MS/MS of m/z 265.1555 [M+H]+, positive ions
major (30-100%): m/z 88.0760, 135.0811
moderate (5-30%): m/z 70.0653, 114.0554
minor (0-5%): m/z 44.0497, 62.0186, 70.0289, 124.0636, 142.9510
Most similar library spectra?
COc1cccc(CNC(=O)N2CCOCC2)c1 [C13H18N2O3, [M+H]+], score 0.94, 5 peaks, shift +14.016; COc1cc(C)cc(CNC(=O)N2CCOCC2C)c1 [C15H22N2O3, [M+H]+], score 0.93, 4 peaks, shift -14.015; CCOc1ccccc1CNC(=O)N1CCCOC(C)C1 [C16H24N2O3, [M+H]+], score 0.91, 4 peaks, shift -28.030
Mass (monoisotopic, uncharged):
264.1474
Assigned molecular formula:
C14H20N2O3
What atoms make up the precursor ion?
C14H21N2O3+
Which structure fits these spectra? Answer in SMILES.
COc1cc(C)cc(CNC(=O)N2CCOCC2)c1
Which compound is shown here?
N-[(3-methoxy-5-methylphenyl)methyl]morpholine-4-carboxamide
Instrument:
Orbitrap ID-X
Collision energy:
30% (normalized)
